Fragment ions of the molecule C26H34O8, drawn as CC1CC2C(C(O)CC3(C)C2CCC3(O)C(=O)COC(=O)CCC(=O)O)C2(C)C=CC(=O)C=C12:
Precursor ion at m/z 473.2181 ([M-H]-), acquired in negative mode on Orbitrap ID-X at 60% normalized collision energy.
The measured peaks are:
strong (>30%): 294.126 [C19H18O3-] 309.149 [C20H21O3-] 125.061 [C7H9O2-]
medium (5-30%): 159.045 [C10H7O2-] 135.082 [C9H11O-] 186.069 [C12H10O2-] 201.092 [C13H13O2-] 325.180 [C21H25O3-] 281.154 [C19H21O2-] 160.053 [C10H8O2-]
weak (<5%): 187.113 [C13H15O-] 291.139 [C20H19O2-] 107.050 [C7H7O-] 174.069 [C11H10O2-] 123.045 [C7H7O2-] 343.190 [C21H27O4-] 137.061 [C8H9O2-] 279.139 [C19H19O2-] 185.097 [C13H13O-] 173.061 [C11H9O2-]
